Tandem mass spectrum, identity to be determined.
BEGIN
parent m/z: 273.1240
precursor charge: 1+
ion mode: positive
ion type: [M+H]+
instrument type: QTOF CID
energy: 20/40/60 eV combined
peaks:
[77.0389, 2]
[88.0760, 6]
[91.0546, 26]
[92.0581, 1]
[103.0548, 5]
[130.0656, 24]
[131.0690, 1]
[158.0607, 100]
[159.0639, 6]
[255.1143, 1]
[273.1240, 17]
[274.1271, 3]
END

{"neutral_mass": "272.1161", "precursor_ion": "C15H17N2O3+", "fragments": "158.0607 C10H8NO+, 130.0656 C9H8N+, 91.0546 C7H7+, 88.0760 C4H10NO+", "diagnostic_ions": "77.0389 = phenyl", "formula": "C15H16N2O3", "rdbe": "9", "groups": "amide; alcohol; benzene ring; pyrrolidine", "smiles": "C1(O)CCN(C(=O)c2cc(-c3ccc(C)cc3)no2)C1", "name": "(3R)-1-[3-(4-methylphenyl)-1,2-oxazole-5-carbonyl]pyrrolidin-3-ol"}
